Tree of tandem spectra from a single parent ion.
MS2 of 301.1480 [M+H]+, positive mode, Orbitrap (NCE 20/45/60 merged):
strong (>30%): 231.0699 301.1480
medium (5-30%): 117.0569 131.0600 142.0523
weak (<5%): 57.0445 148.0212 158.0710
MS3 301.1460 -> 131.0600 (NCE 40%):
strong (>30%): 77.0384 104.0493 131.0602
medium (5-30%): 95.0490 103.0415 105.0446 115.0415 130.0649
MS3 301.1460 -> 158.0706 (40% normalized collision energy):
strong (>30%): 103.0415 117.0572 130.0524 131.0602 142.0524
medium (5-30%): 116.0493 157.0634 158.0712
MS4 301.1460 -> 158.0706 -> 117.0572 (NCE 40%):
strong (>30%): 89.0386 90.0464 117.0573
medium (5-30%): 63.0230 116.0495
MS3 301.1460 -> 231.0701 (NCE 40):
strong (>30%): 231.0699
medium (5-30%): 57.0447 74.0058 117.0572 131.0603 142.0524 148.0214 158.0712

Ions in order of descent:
C16H21N4S+ -(C5H10)-> C11H11N4S+
{"formula": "C16H20N4S", "smiles": "CC(C)CCSc1nnc(-c2c[nH]c3ccccc23)n1C"}
